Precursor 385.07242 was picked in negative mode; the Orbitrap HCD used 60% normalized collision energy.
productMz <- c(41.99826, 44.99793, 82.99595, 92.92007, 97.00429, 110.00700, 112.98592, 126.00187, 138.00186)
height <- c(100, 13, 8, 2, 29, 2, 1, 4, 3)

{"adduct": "[M+HCOO]-", "neutral_mass": "340.0742", "candidate_formulas": "C15H12N6O2S (-0.1 ppm), C11H15ClF2N4O4 (-2.3 ppm), C14H22ClFO2S2 (+2.5 ppm), C8H18F2N2O8S (-2.9 ppm), C13H22FO3PS2 (+3.0 ppm); 58 CHNOPSFCl formulas within 5 ppm", "formula": "C15H12N6O2S", "fragments": "138.00186 C6H4NOS-; 126.00187 C5H4NOS-; 82.99595 C4H3S-; 41.99826 CNO-", "rdbe": "13", "smiles": "Cn1nnc2ccc(-c3noc(CNC(=O)c4cccs4)n3)cc21", "name": "N-{[3-(1-methyl-1H-1,2,3-benzotriazol-6-yl)-1,2,4-oxadiazol-5-yl]methyl}thiophene-2-carboxamide"}
